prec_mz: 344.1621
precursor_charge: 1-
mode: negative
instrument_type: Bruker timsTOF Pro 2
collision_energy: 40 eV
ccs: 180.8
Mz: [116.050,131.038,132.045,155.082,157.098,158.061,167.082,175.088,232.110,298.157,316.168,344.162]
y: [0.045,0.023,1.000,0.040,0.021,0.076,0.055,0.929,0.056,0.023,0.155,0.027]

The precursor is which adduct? [M-H]-. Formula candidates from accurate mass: C18H23N3O4 (+1.5 ppm), C12H28ClN3O6 (+7.9 ppm), C15H27N3O4S (-8.3 ppm); 48 CHNOPSFCl formulas within 10 ppm. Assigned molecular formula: C18H23N3O4. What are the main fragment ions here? 316.168 C17H22N3O3-, 232.110 C12H14N3O2-, 175.088 C10H11N2O-, 167.082 C8H11N2O2-, 158.061 C10H8NO-, 155.082 C7H11N2O2-, 132.045 C8H6NO-, 116.050 C8H6N-. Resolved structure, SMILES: O=C(CN1CCCCC(O)C1=O)NCCN1C(=O)Cc2ccccc21.
